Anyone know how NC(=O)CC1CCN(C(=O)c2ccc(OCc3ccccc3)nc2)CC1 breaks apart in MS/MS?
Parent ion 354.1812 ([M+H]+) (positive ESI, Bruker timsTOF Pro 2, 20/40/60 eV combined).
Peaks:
# | mz | Abund [%]
1 | 91.0549 | 100
2 | 354.1816 | 8
3 | 169.0979 | 7
4 | 212.0714 | 7
5 | 126.0921 | 6
6 | 233.1652 | 3
CCS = 191.5
